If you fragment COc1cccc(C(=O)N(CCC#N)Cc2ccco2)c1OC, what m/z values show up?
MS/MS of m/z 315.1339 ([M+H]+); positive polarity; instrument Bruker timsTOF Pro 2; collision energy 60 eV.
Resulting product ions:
Abundant | 81.034 [C5H5O+]
Less abundant | 77.039 [C6H5+] 92.024 [C6H4O+] 121.029 [C7H5O2+] 122.036 [C7H6O2+]
Low abundance | 94.039 [C6H6O+] 107.013 [C6H3O2+] 165.055 [C9H9O3+]
